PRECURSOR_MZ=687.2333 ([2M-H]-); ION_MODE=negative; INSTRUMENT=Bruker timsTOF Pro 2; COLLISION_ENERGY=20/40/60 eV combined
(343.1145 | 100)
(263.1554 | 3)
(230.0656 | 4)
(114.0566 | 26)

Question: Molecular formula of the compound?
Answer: C15H21FN2O4S
Question: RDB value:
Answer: 6
Question: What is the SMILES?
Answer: CCC(Cc1ccc(F)cc1)NS(=O)(=O)N1CCCC1C(=O)O
